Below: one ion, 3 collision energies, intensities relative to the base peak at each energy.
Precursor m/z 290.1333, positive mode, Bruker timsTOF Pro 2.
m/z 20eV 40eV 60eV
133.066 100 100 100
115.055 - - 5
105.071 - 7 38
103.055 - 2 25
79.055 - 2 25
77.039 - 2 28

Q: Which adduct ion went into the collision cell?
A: [M+H]+
Q: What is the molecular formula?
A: C15H19N3OS
Q: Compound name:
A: 5-butyl-N-[(2,3-dihydro-1-benzofuran-5-yl)methyl]-1,3,4-thiadiazol-2-amine
Q: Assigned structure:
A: CCCCc1nnc(NCc2ccc3c(c2)CCO3)s1
